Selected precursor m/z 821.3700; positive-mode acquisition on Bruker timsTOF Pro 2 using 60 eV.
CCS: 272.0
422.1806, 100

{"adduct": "[2M+Na]+", "formula": "C20H25N5O4"}
